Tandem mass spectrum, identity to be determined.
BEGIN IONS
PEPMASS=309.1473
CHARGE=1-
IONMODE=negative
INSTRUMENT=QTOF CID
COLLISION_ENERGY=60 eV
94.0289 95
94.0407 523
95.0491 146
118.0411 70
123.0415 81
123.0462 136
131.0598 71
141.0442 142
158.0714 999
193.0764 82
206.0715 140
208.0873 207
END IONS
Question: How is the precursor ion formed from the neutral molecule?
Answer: [M-H]-
Question: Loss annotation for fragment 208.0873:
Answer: C3H7N3O
Question: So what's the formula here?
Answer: C16H18N6O
Question: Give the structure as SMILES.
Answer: COC1CN(c2nc3c(cc2C#N)CCC3)CC1c1c[nH]nn1
